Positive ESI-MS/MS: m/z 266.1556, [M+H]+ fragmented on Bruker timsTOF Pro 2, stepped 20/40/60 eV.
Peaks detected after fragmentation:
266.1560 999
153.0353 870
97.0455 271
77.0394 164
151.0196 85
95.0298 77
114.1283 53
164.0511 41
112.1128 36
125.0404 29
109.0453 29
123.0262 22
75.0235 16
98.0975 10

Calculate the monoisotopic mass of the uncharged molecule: 265.1478
Proposed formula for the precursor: C15H21FNO2+
Composition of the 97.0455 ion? C6H6F+
What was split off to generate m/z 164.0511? C6H14O
What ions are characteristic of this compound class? 109.0453 = fluorobenzyl
Which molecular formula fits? C15H20FNO2
Rings/DBs: 6
Structure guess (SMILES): CC1CCN(Cc2ccc(F)cc2C(=O)O)C(C)C1
